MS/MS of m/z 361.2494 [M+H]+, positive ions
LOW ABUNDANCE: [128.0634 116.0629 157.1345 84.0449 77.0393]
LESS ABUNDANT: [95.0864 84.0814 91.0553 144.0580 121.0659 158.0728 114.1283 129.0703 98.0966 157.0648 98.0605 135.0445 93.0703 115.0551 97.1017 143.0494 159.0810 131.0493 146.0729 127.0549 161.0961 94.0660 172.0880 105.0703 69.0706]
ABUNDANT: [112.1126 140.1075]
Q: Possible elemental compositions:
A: C19H37O4P (-2.3 ppm), C21H32N2O3 (+2.3 ppm), C19H34F2N2S (+2.9 ppm), C18H36N2O3S (-7.1 ppm), C21H35ClF2 (+7.2 ppm); 21 CHNOPSFCl formulas within 10 ppm
Q: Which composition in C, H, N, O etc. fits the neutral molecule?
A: C21H32N2O3
Q: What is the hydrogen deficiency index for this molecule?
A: 7
Q: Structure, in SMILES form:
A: COc1ccccc1C1(CNC(=O)N2CCCCCCC2)CCOCC1
Q: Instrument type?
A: Bruker timsTOF Pro 2
Q: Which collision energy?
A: 60 eV
Q: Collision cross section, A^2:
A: 183.3
